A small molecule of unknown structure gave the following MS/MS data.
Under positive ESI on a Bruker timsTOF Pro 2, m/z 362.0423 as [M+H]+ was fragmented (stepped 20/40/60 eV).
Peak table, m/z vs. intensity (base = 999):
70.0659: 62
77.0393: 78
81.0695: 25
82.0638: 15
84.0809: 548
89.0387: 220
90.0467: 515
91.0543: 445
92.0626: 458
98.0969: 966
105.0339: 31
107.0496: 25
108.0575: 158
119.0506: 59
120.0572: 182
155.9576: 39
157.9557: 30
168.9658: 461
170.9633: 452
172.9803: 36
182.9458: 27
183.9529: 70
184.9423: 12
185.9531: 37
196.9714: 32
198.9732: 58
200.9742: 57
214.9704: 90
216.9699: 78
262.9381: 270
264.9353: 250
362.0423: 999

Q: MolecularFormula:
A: C14H20BrNO3S
Q: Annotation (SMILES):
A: COc1cc(C)c(Br)cc1S(=O)(=O)N1CCCC(C)C1
